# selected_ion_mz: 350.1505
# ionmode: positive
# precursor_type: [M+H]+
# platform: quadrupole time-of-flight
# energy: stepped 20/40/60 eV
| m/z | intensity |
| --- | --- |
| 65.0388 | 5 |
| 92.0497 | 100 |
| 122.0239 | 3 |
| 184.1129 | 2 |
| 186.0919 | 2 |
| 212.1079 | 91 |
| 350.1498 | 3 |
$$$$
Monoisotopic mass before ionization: 349.1426. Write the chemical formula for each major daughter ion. 212.1079 C14H14NO+, 122.0239 C6H4NO2+, 92.0497 C6H6N+, 65.0388 C5H5+. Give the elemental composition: C20H19N3O3. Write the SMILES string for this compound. CC(NC(=O)c1ccc(O)nc1)c1ccc(OCc2cccnc2)cc1.
